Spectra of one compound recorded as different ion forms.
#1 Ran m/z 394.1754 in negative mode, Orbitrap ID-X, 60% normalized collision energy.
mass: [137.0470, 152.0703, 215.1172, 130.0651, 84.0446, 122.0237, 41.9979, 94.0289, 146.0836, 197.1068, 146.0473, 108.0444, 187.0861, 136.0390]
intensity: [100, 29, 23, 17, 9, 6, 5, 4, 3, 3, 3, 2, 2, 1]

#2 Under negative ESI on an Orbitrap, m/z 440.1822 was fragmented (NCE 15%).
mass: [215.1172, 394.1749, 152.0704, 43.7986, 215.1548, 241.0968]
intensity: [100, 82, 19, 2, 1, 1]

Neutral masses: 395.1827 from 394.1754 as [M-H]-, 395.1840 from 440.1822 as [M+HCOO]-.
formula: C22H25N3O4
fragments: from the [M-H]- precursor, 215.1172 C13H15N2O-; 152.0703 C8H10NO2-; 137.0470 C7H7NO2-; 130.0651 C9H8N-; 84.0446 C4H6NO-
smiles: O=C(C1CC1)N1CCCc2cc(NC(=O)Nc3cc(OC)cc(OC)c3)ccc21
